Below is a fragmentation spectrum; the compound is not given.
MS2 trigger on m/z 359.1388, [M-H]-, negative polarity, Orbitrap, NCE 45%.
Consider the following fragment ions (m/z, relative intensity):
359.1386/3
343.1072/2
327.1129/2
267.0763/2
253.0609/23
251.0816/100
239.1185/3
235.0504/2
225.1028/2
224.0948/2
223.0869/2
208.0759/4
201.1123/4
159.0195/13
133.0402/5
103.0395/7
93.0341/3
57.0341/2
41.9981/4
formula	C22H20N2O3
smiles	COc1ccccc1C(=O)Nc1cccc(NC(=O)c2cccc(C)c2)c1
